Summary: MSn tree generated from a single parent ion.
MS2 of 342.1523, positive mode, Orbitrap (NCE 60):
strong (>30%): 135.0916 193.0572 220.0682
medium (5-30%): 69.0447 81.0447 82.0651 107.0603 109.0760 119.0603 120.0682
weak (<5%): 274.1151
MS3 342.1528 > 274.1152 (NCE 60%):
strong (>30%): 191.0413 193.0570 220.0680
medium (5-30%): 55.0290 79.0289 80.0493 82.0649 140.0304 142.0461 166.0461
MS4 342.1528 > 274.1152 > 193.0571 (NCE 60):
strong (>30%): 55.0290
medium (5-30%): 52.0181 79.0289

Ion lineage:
C18H18F2N5+ -(C3H4N2)-> C15H14F2N3+ -(C5H7N)-> C10H7F2N2+
1. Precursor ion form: [M+H]+
2. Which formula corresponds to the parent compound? C18H17F2N5
3. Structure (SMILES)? Fc1cccc(F)c1-c1ccc(N2CCC(c3ncc[nH]3)CC2)nn1
